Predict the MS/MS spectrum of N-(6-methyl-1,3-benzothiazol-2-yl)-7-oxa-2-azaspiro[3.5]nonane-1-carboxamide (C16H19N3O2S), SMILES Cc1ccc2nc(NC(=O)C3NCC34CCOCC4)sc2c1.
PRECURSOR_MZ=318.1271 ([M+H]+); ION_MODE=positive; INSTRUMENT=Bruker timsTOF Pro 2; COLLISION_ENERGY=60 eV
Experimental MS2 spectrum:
mz:77.0382 ab:10; mz:79.0536 ab:15;
mz:82.0650 ab:11; mz:91.0539 ab:8;
mz:106.0653 ab:11; mz:121.0109 ab:8;
mz:123.0268 ab:33; mz:132.0685 ab:7;
mz:136.0213 ab:8; mz:138.0374 ab:16;
mz:148.0218 ab:15; mz:149.0291 ab:19;
mz:150.0248 ab:24; mz:150.0373 ab:84;
mz:163.0333 ab:11; mz:164.0171 ab:28;
mz:165.0484 ab:100; mz:175.0327 ab:24;
mz:177.0485 ab:46; mz:191.0272 ab:43
CCS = 179.4
